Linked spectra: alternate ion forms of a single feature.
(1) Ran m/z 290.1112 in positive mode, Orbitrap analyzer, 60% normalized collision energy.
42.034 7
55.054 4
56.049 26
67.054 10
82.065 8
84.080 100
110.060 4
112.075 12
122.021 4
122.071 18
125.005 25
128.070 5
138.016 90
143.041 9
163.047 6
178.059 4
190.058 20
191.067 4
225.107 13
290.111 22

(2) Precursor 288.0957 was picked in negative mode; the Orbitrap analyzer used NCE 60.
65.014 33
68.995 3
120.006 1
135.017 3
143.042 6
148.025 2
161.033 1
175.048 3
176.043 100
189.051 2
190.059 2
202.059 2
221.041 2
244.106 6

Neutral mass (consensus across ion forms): 289.1039 from 290.1112 as [M+H]+, 289.1030 from 288.0957 as [M-H]-
1. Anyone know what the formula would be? C12H14F3N3O2
2. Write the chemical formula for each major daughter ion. from the [M+H]+ precursor, 225.107 C11H13F2N3+; 190.058 C7H7F3N3+; 122.071 C6H8N3+; 84.080 C5H10N+; 56.049 C3H6N+
3. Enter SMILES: Cc1nc(N2CCCC(C(=O)O)C2)cc(C(F)(F)F)n1
4. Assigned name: (3R)-1-[2-methyl-6-(trifluoromethyl)pyrimidin-4-yl]piperidine-3-carboxylic acid
